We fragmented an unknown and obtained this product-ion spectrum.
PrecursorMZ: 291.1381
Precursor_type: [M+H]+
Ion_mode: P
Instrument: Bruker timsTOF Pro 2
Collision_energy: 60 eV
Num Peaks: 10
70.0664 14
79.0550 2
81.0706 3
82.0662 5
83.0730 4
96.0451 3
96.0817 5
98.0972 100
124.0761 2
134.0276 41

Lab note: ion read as [M+H]+, so M = 291.1381 - 1.0073 = 290.1308 Da.
Formula: C12H22N2O4S, +2.7 ppm, RDBE 3 (one of 27 candidates at 10 ppm).
Product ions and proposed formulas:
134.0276 C4H8NO2S+, loss of C8H15NO2
98.0972 C6H12N+, loss of C6H11NO4S
96.0817 C6H10N+, loss of C6H13NO4S
96.0451 C5H6NO+, loss of C7H17NO3S
83.0730 C5H9N+, loss of C7H14NO4S
82.0662 C5H8N+, loss of C7H15NO4S
81.0706 C6H9+, loss of C6H14N2O4S
70.0664 C4H8N+, loss of C8H15NO4S
Interpreted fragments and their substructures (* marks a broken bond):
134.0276 *CN1CCCS1(=O)=O
98.0972 *N1CCCC(*)(C)C1
96.0817 *N1CCCC(*)(C)C1
96.0451 *N1CCCC(*)(O)C1
Matched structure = 2-[3-(3-hydroxy-3-methylpiperidin-1-yl)-3-oxopropyl]-1lambda6,2-thiazolidine-1,1-dione, C12H22N2O4S, CC1(O)CCCN(C(=O)CCN2CCCS2(=O)=O)C1
Positional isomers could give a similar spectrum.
